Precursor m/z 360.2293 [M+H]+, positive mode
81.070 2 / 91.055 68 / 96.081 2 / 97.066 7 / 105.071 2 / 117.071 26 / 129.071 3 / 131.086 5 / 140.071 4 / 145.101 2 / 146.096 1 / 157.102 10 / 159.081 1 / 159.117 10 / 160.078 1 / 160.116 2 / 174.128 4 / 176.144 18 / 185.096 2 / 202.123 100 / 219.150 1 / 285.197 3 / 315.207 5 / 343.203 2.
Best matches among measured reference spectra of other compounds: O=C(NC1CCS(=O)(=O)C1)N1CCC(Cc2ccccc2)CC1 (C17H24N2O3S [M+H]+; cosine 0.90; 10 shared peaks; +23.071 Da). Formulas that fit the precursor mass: C18H34NO4P (-1.5 ppm), C20H29N3O3 (+3.2 ppm), C17H33ClF3NO (+4.9 ppm), C16H33F3NO2P (+5.4 ppm), C17H30F5NO (-7.6 ppm); 27 CHNOPSFCl formulas within 10 ppm. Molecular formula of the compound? C20H29N3O3. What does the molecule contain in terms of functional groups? amide; urea; benzene ring; piperidine. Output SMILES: O1CCC(CNC(=O)N2CCC(Cc3ccccc3)CC2)(C(N)=O)CC1. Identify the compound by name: 4-benzyl-N-[(4-carbamoyloxan-4-yl)methyl]piperidine-1-carboxamide. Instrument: Bruker timsTOF Pro 2. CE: 40 eV.
